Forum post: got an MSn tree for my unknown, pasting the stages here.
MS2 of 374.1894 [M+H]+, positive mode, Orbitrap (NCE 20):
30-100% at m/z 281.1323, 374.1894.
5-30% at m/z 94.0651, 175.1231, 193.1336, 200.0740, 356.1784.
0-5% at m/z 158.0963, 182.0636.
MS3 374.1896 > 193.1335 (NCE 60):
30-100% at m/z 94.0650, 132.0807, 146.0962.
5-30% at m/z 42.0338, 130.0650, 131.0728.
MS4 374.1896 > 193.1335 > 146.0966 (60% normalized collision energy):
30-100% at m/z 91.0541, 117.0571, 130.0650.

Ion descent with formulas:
C20H28N3O2S+ -(C9H11NOS)-> C11H17N2O+ -(CH5NO)-> C10H12N+
Molecular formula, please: C20H27N3O2S
Canonical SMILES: Cc1sc(CC(=O)N2CCC(O)(Cc3ccncc3)CC2)nc1C(C)C
